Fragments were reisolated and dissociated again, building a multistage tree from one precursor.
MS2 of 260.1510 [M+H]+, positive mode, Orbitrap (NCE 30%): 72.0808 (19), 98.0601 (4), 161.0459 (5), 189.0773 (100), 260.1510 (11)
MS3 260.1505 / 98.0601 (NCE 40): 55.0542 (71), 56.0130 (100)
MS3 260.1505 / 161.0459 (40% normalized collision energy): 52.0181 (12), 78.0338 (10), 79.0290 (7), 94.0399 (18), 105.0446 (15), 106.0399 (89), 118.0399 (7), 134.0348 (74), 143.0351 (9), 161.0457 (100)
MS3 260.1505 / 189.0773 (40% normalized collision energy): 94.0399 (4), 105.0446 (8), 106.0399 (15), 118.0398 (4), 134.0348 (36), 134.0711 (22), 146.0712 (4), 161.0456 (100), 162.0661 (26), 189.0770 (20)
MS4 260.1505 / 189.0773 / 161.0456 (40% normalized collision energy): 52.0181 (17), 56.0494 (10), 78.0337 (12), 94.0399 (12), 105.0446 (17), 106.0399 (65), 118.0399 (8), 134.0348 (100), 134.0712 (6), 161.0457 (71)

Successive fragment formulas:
C13H18N5O+, minus C8H10N4 gives C5H8NO+
C13H18N5O+, minus C6H13N gives C7H5N4O+
C13H18N5O+, minus C4H9N gives C9H9N4O+, minus C2H4 gives C7H5N4O+
Question: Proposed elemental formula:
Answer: C13H17N5O
Question: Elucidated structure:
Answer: CCn1cc(-c2[nH]ncc2C(=O)N2CCCC2)cn1
